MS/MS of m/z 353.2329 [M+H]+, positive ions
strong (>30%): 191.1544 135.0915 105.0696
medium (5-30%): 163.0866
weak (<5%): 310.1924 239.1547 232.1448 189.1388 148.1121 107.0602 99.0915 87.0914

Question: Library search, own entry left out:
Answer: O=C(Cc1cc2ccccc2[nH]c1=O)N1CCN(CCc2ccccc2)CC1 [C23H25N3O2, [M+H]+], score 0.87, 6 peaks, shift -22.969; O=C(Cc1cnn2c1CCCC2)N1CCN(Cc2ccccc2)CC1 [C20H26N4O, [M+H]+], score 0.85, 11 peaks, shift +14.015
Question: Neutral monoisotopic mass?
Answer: 352.2263
Question: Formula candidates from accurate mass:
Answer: C13H32N6O3S (-0.1 ppm), C20H32O5 (+1.8 ppm), C21H28N4O (-2.0 ppm), C13H30ClFN8 (-2.8 ppm), C14H33N4O4P (+4.8 ppm); 13 CHNOPSFCl formulas within 5 ppm
Question: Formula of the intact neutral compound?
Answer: C21H28N4O
Question: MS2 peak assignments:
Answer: 191.1544 C12H19N2+, 163.0866 C9H11N2O+, 148.1121 C10H14N+, 135.0915 C8H11N2+, 105.0696 C8H9+
Question: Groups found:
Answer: amide; tertiary amine; benzene ring; piperazine; pyrazole
Question: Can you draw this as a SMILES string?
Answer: O=C(Cc1cnn2c1CCCC2)N1CCN(CCc2ccccc2)CC1
Question: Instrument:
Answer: Orbitrap ID-X
Question: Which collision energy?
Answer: NCE 45
